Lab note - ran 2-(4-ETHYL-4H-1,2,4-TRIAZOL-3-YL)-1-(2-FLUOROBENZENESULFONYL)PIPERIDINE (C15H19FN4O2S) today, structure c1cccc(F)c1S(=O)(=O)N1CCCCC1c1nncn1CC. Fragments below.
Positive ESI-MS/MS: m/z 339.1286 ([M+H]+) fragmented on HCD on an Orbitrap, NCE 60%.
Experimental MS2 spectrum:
158.9910 100
98.0711 53
123.0351 39
242.0646 35
70.0398 32
111.0239 9
83.0728 8
113.0396 8
82.0650 6
55.0542 5
121.0395 3
188.0177 3
93.0333 3
142.9959 2
